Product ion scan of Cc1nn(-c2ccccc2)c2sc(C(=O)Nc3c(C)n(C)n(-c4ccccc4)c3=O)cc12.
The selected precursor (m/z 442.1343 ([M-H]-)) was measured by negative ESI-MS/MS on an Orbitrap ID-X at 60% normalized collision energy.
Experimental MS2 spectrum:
m/z 94.9831;100, 172.0224;53, 213.0488;49.
